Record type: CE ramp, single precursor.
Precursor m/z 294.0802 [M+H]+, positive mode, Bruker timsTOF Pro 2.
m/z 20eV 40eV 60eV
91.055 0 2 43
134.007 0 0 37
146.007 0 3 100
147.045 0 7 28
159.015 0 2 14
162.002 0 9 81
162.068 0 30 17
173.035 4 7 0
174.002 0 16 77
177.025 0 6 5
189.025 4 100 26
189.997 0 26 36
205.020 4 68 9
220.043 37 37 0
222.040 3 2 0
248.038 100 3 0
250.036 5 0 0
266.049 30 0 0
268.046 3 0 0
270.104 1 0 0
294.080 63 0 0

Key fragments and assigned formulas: 266.049 C12H12NO4S+; 248.038 C12H10NO3S+; 220.043 C11H10NO2S+; 205.020 C10H7NO2S+; 189.025 C10H7NOS+; 174.002 C9H4NOS+; 159.015 C9H5NS+; 91.055 C7H7+. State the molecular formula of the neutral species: C14H15NO4S. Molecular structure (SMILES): CCOC(=O)c1nc(-c2ccc(OC)c(OC)c2)cs1.
